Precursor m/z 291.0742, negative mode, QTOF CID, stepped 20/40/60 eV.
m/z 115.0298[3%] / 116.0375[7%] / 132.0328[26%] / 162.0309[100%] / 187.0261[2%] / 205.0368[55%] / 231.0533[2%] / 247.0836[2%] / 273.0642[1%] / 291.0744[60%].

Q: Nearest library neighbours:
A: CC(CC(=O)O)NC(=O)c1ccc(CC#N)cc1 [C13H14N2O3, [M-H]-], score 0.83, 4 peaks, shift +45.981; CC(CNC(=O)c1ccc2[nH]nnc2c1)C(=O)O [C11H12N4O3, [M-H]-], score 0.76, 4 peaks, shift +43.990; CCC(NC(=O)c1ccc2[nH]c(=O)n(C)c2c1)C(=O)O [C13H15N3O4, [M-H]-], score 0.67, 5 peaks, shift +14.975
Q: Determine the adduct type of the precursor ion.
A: [M-H]-
Q: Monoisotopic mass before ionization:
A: 292.0808
Q: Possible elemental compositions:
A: C12H18ClFN2OS (+0.8 ppm), C12H12N4O5 (+2.4 ppm), C12H21ClN2S2 (-6.8 ppm), C7H18F2N4O2S2 (-8.4 ppm); 47 CHNOPSFCl formulas within 10 ppm
Q: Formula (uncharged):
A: C12H12N4O5
Q: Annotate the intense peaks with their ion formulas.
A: 205.0368 C8H5N4O3-; 162.0309 C7H4N3O2-; 132.0328 C7H4N2O-; 115.0298 C7H3N2-
Q: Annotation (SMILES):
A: CC(CC(=O)O)NC(=O)c1n[nH]c2ccc([N+](=O)[O-])cc12
